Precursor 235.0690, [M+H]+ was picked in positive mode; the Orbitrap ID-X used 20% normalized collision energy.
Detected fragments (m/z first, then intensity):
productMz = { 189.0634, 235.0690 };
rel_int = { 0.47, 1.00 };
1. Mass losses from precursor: CH2O2 (formic acid (or H2O + CO)) to 189.0634
2. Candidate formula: C9H9F3N2O2
3. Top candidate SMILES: O=C(O)C1CCCn2cc(C(F)(F)F)nc21
